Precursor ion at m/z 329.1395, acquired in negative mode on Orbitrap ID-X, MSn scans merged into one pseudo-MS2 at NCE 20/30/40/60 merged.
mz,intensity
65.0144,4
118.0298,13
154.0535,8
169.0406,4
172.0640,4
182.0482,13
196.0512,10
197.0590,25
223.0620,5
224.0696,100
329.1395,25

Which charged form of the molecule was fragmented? [M-H]-. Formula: C20H18N4O. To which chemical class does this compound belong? Substituted pyrroles. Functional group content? phenol, benzene ring, pyrimidine. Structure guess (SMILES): CC(Nc1ncnc2[nH]c(-c3ccc(O)cc3)cc12)c1ccccc1.
